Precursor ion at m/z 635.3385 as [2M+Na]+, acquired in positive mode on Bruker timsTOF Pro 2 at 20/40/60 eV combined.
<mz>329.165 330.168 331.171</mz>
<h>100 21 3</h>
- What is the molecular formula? C17H23FN2O2
